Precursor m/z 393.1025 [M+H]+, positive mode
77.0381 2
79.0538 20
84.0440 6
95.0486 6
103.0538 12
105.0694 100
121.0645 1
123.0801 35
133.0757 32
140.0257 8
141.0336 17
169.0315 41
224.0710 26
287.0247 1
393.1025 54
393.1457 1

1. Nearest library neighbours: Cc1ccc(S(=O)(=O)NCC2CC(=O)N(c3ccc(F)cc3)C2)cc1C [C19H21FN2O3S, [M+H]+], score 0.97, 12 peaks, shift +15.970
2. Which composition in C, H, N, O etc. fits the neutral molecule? C19H21ClN2O3S
3. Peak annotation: 169.0315 C8H9O2S+; 141.0336 C10H5O+; 140.0257 C7H7ClN+; 105.0694 C8H9+; 103.0538 C8H7+; 84.0440 C4H6NO+; 79.0538 C6H7+
4. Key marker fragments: 77.0381 = phenyl
5. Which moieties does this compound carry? lactam; sulfonamide; benzene ring; aryl chloride
6. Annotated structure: c1cc(S(=O)(=O)NCC2CC(=O)N(c3ccc(Cl)cc3)C2)c(C)cc1C
7. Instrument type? Orbitrap ID-X
8. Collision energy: merged NCE 20/30/60
